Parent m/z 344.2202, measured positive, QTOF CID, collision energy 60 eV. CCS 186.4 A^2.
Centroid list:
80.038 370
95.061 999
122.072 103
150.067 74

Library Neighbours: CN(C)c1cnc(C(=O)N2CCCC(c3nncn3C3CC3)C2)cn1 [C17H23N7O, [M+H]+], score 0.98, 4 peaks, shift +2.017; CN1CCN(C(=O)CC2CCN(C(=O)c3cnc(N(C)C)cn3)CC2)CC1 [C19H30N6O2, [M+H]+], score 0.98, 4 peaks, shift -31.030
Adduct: [M+H]+
Formula: C17H25N7O
Precursor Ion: C17H26N7O+
Groups: amide, piperidine
Smiles: C1(c2nncn2C(C)C)CCCN(C(=O)c2cnc(N(C)C)cn2)C1
